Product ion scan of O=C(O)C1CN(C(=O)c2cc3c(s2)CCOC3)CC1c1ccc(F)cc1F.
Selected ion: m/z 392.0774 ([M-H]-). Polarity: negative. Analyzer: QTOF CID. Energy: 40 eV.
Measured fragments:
133.0454 100 C9H6F-
153.0528 33 C9H7F2-
177.0338 17
139.0212 13
298.0654 6
139.0256 6
113.0419 6
109.0133 5
